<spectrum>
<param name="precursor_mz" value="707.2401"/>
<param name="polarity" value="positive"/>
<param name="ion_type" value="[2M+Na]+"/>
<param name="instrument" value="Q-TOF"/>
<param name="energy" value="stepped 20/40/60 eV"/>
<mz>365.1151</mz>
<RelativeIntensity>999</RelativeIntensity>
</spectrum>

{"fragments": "365.1151 C16H18N6NaOS+", "formula": "C16H18N6OS", "groups": "amide, piperazine, thiophene, pyrazole, pyrimidine", "smiles": "Cc1nn(C)c2sc(C(=O)N3CCN(c4ncccn4)CC3)cc12"}
